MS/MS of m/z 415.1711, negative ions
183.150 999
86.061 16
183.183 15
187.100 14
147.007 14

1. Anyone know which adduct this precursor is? [M+HCOO]-
2. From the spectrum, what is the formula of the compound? C18H27FN2O3S
3. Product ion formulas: 183.150 C10H19N2O-
4. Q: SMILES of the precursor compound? Cc1ccc(CS(=O)(=O)N2CCCC(CNC(=O)C(C)C)C2)c(F)c1
5. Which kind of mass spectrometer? Bruker timsTOF Pro 2
6. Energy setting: 40 eV
7. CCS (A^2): 196.3
